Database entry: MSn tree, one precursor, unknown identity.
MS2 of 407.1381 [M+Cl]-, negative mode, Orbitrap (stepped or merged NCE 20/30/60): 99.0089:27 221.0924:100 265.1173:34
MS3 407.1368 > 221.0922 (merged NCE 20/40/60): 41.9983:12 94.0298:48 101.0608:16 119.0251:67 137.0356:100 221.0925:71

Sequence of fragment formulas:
C20H24ClN2O5- -(C9H11ClO2)-> C11H13N2O3-
Formula: C20H24N2O5
Smiles: CC(C)CC(=O)NCCn1cc(C(=O)O)c(=O)cc1C(O)c1ccccc1
